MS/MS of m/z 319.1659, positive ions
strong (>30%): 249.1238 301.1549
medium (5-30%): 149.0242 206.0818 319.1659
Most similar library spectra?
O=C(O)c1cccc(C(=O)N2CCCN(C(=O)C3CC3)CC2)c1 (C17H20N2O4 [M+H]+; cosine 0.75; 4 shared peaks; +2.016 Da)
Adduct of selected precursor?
[M+H]+
What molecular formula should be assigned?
C17H22N2O4
Label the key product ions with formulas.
301.1549 C17H21N2O3+, 249.1238 C13H17N2O3+, 206.0818 C11H12NO3+, 149.0242 C8H5O3+
Identify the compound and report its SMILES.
CC(C)C(=O)N1CCCN(C(=O)c2cccc(C(=O)O)c2)CC1
Name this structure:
3-[4-(2-methylpropanoyl)-1,4-diazepane-1-carbonyl]benzoic acid
MS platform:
Bruker timsTOF Pro 2
Collision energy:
20 eV
CCS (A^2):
168.7
